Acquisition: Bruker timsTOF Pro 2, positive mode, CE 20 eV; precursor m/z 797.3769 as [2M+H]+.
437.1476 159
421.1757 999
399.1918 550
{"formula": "C22H26N2O5", "fragments": "399.1918 C22H27N2O5+"}
